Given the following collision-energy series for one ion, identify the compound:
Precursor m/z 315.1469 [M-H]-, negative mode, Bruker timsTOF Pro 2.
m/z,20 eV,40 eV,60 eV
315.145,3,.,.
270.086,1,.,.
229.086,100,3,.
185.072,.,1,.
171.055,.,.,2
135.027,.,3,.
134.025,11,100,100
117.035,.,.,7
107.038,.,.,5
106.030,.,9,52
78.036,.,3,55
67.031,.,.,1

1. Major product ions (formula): 134.025 C7H4NO2-, 106.030 C6H4NO-, 78.036 C5H4N-
2. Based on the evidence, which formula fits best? C16H20N4O3
3. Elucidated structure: CN(C)C(=O)COc1ccc(NC(=O)CCn2cccn2)cc1
